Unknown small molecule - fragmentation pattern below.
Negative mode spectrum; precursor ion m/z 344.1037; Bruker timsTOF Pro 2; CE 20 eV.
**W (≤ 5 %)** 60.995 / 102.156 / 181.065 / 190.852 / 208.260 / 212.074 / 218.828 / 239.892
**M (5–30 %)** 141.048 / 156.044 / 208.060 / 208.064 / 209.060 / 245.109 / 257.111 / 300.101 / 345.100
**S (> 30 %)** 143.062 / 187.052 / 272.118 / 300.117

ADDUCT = [M-H]-
FORMULA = C20H15N3O3
SMILES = O=C(O)c1cc(C(=O)NCC#Cc2ccccc2)n(-c2ccccc2)n1
